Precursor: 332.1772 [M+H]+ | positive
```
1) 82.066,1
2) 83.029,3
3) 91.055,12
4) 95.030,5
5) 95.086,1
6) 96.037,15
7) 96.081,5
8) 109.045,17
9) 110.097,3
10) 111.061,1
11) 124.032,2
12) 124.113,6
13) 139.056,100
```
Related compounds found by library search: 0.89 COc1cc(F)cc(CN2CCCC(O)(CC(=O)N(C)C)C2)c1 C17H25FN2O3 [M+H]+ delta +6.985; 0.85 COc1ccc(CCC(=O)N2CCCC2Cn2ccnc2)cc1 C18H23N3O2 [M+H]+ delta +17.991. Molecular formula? C18H22FN3O2. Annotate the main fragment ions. 139.056 C8H8FO+; 124.113 C8H14N+; 110.097 C7H12N+; 109.045 C7H6F+; 96.081 C6H10N+; 96.037 C6H5F+; 95.030 C6H4F+; 91.055 C7H7+. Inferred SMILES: COc1ccc(Cc2noc(C34CCCN(CCC3)C4)n2)c(F)c1. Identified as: 5-{3-[(2-fluoro-4-methoxyphenyl)methyl]-1,2,4-oxadiazol-5-yl}-1-azabicyclo[3.3.1]nonane. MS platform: Bruker timsTOF Pro 2. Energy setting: 60 eV. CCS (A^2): 188.5.
